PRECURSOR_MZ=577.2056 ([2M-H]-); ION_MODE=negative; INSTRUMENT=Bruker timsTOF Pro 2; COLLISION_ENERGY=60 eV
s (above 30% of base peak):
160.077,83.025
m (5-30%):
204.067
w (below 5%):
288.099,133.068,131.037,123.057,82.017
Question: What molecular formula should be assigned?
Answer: C14H15N3O4
Question: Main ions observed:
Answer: 288.099 C14H14N3O4-; 204.067 C11H10NO3-; 160.077 C10H10NO-; 83.025 C3H3N2O-
Question: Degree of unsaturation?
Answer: 9
Question: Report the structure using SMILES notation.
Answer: CCC(NC(=O)c1cccc(C(=O)O)c1)c1noc(C)n1
Question: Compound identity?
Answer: 3-{[1-(5-methyl-1,2,4-oxadiazol-3-yl)propyl]carbamoyl}benzoic acid
